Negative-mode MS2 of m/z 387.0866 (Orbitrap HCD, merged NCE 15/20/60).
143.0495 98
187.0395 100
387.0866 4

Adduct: [M-H]-
Candidate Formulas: C20H8N10 (+1.4 ppm), C23H16O6 (-2.1 ppm), C17H22Cl2N2O4 (-4.6 ppm); 89 CHNOPSFCl formulas within 5 ppm
Formula: C23H16O6
Class: Naphthalenes / Naphthalenecarboxylic acids and derivatives
Name: Pamoic acid
Smiles: O=C(O)c1cc2ccccc2c(Cc2c(O)c(C(=O)O)cc3ccccc23)c1O
